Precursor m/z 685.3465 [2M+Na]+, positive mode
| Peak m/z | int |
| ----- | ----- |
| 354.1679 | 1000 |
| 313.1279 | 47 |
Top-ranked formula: C19H25NO4. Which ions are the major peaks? 354.1679 C19H25NNaO4+. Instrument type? Bruker timsTOF Pro 2. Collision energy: 40 eV. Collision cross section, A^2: 277.9.
